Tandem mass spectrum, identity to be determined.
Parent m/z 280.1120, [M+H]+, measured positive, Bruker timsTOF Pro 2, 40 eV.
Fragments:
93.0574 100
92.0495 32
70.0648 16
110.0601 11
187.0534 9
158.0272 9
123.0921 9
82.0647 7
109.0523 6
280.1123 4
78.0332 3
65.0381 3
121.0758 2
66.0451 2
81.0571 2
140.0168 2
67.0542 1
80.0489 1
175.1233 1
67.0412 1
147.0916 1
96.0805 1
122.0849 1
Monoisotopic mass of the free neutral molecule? 279.1041
Which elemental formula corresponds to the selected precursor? C13H18N3O2S+
Q: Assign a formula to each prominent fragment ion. 187.0534 C7H11N2O2S+, 158.0272 C6H8NO2S+, 93.0574 C6H7N+, 92.0495 C6H6N+, 70.0648 C4H8N+
Peak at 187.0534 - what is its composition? C7H11N2O2S+
Precursor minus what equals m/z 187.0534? C6H7N
Formula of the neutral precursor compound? C13H17N3O2S
Ring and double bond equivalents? 7
functional_groups: nitrile, sulfonamide, pyridine
Propose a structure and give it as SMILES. Cc1ccc(S(=O)(=O)N(C)C2CCCC2C#N)cn1
